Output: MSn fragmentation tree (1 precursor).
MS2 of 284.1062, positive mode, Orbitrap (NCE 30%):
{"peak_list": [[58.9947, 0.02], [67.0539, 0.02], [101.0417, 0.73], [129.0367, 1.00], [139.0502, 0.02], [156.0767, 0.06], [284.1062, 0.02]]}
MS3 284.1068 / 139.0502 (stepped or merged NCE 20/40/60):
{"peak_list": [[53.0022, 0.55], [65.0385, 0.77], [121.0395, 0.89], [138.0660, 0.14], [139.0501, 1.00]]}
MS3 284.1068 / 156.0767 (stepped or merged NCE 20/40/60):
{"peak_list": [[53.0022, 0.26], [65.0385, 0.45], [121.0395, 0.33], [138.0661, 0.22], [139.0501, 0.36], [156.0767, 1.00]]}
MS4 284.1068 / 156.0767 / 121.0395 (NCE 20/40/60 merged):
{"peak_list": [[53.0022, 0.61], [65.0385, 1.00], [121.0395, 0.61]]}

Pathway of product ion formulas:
C12H18N3O3S+, minus C6H11NOS gives C6H7N2O2+
C12H18N3O3S+, minus C6H8OS gives C6H10N3O2+, minus H5NO gives C6H5N2O+
adduct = [M+H]+
formula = C12H17N3O3S
smiles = O=C(O)c1cc(CCNC(=O)C2CCSCC2)[nH]n1
